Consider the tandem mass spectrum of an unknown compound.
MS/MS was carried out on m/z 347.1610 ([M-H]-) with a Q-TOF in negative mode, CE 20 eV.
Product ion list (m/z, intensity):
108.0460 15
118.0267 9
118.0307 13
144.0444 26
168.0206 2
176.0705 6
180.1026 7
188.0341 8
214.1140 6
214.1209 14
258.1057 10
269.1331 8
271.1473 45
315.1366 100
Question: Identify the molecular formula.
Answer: C18H24N2O5
Question: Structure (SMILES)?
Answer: COC(=O)C(CC(C)C)N(C)C(=O)CC1Oc2ccccc2NC1=O
